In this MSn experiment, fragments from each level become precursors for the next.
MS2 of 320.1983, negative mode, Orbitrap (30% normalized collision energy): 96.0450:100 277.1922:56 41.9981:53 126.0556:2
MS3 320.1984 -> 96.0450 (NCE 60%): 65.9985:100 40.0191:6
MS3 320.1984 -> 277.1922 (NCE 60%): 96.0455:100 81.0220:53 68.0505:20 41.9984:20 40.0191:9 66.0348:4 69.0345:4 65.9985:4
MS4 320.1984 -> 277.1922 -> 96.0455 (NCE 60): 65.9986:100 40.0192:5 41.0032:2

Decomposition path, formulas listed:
C17H26N3O3- -(C12H20N2O2)-> C5H6NO-
C17H26N3O3- -(CHNO)-> C16H25N2O2- -(C11H19NO)-> C5H6NO-
Adduct: [M-H]-
Formula: C17H27N3O3
Smiles: CCn1cc(CNC(=O)CCCC2CCCCC2)c(=O)[nH]c1=O
